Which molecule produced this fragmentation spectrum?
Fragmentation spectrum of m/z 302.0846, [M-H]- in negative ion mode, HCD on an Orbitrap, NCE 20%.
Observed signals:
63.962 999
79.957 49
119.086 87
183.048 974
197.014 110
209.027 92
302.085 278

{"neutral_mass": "303.0929", "precursor_ion": "C16H16NO3S-", "fragments": "209.027 C10H9O3S-, 197.014 C8H7NO3S-, 183.048 C9H11O2S-, 79.957 O3S-, 63.962 O2S-", "formula": "C16H17NO3S", "smiles": "Cc1ccc(CS(=O)(=O)CC(=O)Nc2ccccc2)cc1", "name": "2-[(4-methylbenzyl)sulfonyl]-N-phenylacetamide"}
